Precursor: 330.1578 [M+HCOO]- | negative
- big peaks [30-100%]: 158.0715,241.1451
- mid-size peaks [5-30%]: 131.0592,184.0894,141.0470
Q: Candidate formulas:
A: C12H20FN5O2 (-1.8 ppm), C15H19N5O (+2.2 ppm), C13H24N3O2P (-3.6 ppm); 15 CHNOPSFCl formulas within 10 ppm
Q: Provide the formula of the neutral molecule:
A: C15H19N5O
Q: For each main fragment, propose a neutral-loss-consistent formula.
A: 241.1451 C14H17N4-, 184.0894 C11H10N3-, 158.0715 C9H8N3-
Q: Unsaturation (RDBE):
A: 9
Q: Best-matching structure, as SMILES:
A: Cc1cccc2c(NC3CCCN(C(N)=O)C3)ncnc12
Q: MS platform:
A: Bruker timsTOF Pro 2
Q: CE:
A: 60 eV
Q: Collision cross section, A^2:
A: 192.9
